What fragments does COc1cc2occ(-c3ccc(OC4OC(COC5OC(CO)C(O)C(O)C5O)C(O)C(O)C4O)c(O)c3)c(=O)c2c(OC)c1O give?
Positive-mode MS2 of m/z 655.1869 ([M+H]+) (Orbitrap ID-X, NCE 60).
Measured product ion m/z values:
strong (>30%): 301.0350 316.0584 331.0818
medium (5-30%): 273.0397 298.0479 315.0507
weak (<5%): 168.0055 194.0209 245.0443 284.0327 287.0563 299.0558
